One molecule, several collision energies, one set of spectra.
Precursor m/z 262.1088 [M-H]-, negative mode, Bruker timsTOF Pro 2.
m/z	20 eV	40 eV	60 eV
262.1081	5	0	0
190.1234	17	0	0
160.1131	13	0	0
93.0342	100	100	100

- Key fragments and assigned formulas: 190.1234 C12H16NO-; 160.1131 C11H14N-; 93.0342 C6H5O-
- Formula: C14H17NO4
- 2D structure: O=C(O)C(=O)N1CCCC(COc2ccccc2)C1
